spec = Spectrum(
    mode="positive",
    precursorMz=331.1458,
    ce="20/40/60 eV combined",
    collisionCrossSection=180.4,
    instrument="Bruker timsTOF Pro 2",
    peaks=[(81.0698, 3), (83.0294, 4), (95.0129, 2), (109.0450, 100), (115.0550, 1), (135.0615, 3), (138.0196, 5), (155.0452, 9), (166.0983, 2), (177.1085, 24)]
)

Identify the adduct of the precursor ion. [M+H]+
Deduce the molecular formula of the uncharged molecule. C18H19FN2O3
Structure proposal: NC(=O)c1ccc(C(=O)NC(c2ccc(F)cc2)C2CCCC2)o1
Can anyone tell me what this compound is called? N2-[cyclopentyl(4-fluorophenyl)methyl]furan-2,5-dicarboxamide
